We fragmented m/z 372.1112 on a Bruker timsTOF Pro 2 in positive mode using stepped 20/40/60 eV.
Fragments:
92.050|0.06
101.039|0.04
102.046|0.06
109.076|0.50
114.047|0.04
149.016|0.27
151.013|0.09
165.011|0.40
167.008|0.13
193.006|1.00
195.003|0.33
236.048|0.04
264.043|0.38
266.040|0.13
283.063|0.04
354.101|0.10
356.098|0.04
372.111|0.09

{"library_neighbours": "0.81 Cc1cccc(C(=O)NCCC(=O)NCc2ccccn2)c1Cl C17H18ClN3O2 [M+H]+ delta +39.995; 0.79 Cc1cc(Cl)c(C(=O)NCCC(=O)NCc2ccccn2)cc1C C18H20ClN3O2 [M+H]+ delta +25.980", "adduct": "[M+H]+", "neutral_mass": "371.1037", "candidate_formulas": "C19H18ClN3O3 (+0.7 ppm), C16H19ClFN3O4 (-2.4 ppm), C13H22FNO8S (-2.9 ppm), C18H23Cl2NO3 (-4.2 ppm), C12H23ClFN5OS2 (+6.1 ppm); 113 CHNOPSFCl formulas within 10 ppm", "formula": "C19H18ClN3O3", "rdbe": "12", "smiles": "Cc1ccnc(NC(=O)CN(C)C(=O)C2=Cc3cc(Cl)ccc3OC2)c1"}
